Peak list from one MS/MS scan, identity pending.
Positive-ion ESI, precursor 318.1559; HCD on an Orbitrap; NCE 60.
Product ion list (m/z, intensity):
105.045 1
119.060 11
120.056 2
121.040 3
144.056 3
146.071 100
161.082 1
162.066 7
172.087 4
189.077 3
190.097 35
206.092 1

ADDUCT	[M+H]+
FORMULA	C15H19N5O3
SMILES	CC(C)NC(=O)c1nc(-c2ccnc(N3CCOCC3)c2)no1
NAME	3-[2-(MORPHOLIN-4-YL)PYRIDIN-4-YL]-N-(PROPAN-2-YL)-1,2,4-OXADIAZOLE-5-CARBOXAMIDE
